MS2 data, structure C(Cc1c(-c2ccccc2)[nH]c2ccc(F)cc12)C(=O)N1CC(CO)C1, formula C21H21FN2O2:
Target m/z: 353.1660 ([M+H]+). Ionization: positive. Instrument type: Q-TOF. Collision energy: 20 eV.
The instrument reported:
88.076, 13 C4H10NO+
130.087, 5 C6H12NO2+
224.088, 100 C15H11FN+
266.098, 6 C17H13FNO+
353.166, 52 C21H22FN2O2+
